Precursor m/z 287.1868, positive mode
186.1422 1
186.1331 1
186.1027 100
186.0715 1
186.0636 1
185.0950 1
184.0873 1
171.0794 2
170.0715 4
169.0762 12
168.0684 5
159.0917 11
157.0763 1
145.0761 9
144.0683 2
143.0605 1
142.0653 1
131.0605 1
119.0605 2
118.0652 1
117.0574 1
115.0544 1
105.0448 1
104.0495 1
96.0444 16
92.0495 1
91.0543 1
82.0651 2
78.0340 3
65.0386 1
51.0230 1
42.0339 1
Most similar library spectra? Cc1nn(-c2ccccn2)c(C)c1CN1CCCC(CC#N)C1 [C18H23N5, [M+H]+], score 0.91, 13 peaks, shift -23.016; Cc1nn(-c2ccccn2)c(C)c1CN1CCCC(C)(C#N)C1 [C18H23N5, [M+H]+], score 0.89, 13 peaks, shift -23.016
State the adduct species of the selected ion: [M+H]+
Possible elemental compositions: C8H24ClFN8 (-0.4 ppm), C16H22N4O (+0.6 ppm), C16H30S2 (+2.2 ppm), C13H23FN4O2 (-3.4 ppm)
Deduce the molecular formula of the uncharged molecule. C16H22N4O
Moieties: secondary amine, pyridine, pyrazole
In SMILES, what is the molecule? Cc1nn(-c2ccccn2)c(C)c1CNCC1CCCO1
Which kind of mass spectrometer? Orbitrap ID-X
CE: NCE 15/20/60 merged
